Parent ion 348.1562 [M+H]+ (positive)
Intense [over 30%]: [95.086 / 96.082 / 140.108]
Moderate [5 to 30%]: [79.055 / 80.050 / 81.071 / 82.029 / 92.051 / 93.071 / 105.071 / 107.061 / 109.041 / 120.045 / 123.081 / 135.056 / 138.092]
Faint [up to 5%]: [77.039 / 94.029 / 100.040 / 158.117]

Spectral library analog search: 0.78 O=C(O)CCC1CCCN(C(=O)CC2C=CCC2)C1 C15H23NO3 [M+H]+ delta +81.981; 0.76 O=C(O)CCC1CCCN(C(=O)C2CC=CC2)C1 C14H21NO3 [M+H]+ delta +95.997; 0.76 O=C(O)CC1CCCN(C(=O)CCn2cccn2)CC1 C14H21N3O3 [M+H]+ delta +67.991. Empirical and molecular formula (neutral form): C17H21N3O5. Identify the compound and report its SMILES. O=C(O)CCC1CCCN(C(=O)CCc2nc(-c3ccoc3)no2)C1. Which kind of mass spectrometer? Bruker timsTOF Pro 2. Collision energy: 60 eV. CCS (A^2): 182.9.
